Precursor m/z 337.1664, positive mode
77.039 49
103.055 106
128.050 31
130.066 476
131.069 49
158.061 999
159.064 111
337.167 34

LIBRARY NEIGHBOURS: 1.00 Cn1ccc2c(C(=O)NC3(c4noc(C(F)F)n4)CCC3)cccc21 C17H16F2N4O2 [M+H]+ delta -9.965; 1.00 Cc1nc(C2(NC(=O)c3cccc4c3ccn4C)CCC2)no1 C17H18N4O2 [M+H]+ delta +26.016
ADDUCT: [M+H]+
NEUTRAL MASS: 336.1586
FORMULA: C19H20N4O2
FRAGMENTS: 158.061 C10H8NO+; 130.066 C9H8N+; 128.050 C9H6N+; 77.039 C6H5+
GROUPS: amide; benzene ring; indole; pyrrolidine
SMILES: Cn1ccc2c(C(=O)N3CCCC3c3noc(C4CC4)n3)cccc21
INSTRUMENT: Bruker timsTOF Pro 2
COLLISION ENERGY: stepped 20/40/60 eV
CCS: 180.3
